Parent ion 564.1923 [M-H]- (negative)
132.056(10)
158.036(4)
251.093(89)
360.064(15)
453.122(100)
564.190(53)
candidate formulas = C31H28ClN7O2 (+0.5 ppm), C34H29F2N3OS (-0.6 ppm), C19H39ClF2N7O2PS2 (-0.9 ppm), C22H29F5N7O3P (+1.1 ppm), C17H34ClF2N9O6S (-2.4 ppm); 262 CHNOPSFCl formulas within 5 ppm
formula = C31H28ClN7O2
precursor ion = C31H27ClN7O2-
fragments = 453.122 C25H18ClN6O-
rdbe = 21
name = THZ1
smiles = c1cc(NC(=O)c2ccc(NC(=O)C=CCN(C)C)cc2)cc(Nc2ncc(Cl)c(-c3c[nH]c4ccccc34)n2)c1
instrument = Orbitrap ID-X, MSn scans merged into one pseudo-MS2
collision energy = merged NCE 20/30/40/60
